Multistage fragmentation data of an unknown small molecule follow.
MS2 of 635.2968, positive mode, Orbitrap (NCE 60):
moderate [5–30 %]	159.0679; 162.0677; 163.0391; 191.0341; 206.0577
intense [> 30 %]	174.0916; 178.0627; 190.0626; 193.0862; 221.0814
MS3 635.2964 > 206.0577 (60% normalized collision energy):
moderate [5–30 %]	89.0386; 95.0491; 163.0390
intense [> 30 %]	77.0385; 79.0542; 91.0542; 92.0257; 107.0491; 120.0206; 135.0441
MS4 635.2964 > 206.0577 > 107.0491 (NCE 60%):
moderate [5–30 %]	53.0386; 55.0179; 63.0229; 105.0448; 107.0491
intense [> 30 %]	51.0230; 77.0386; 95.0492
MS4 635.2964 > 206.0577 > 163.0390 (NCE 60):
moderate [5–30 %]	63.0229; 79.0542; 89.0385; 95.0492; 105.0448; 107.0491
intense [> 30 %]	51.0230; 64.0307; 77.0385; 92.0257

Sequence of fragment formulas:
C35H43N2O9+ -(C24H33N2O5)-> C11H10O4+ -(C4H3O3)-> C7H7O+
C35H43N2O9+ -(C24H33N2O5)-> C11H10O4+ -(C2H3O)-> C9H7O3+
ADDUCT	[M+H]+
FORMULA	C35H42N2O9
SMILES	COC(=O)C1C2CC3c4[nH]c5cc(OC)ccc5c4CCN3CC2CC(OC(=O)C=Cc2cc(OC)c(OC)c(OC)c2)C1OC
NAME	rescinnamine
REPORTED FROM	Rauvolfia serpentina, Vinca major and others
